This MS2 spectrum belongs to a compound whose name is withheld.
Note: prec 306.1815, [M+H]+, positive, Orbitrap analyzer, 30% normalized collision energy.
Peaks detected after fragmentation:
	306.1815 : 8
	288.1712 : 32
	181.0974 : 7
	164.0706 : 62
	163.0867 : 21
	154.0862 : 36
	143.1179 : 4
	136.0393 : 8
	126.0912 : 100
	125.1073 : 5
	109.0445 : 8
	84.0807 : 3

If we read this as [M+H]+, the neutral should be 306.1815 - 1.0073 = 305.1742 Da.
Filtering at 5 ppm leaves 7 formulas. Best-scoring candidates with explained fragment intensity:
C16H23N3O3 +0.9 ppm, 97%
C9H23N9OS -1.3 ppm, 50%
C13H24FN3O4 -2.8 ppm, 63%
C10H24N7O2P +4.3 ppm, 54%
Consensus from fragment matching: C16H23N3O3 (+0.9 ppm error, RDBE 7).
Main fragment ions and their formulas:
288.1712 C16H22N3O2+, loss of water (H2O)
164.0706 C9H10NO2+, loss of C7H14N2O
163.0867 C9H11N2O+, loss of C7H13NO2
154.0862 C8H12NO2+, loss of C8H12N2O
126.0912 C7H12NO+, loss of C9H12N2O2
The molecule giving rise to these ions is CCOc1cccc(CC(=O)NC2CCC(=O)NC2(C)C)n1 (C16H23N3O3).
